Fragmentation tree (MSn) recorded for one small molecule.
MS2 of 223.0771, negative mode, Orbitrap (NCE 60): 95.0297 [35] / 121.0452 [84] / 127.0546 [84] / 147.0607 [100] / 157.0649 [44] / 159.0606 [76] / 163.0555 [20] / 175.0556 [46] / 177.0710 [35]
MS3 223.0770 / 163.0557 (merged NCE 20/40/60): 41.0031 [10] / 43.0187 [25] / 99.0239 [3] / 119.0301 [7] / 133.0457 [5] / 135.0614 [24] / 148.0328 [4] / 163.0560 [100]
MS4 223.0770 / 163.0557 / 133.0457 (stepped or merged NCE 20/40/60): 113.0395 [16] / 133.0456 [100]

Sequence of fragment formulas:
C12H12FO3-, minus C2H4O2 gives C10H8FO-, minus CH2O gives C9H6F-
ADDUCT: [M-H]-
FORMULA: C12H13FO3
SMILES: O=C(O)C1(c2ccc(F)cc2)CCOCC1
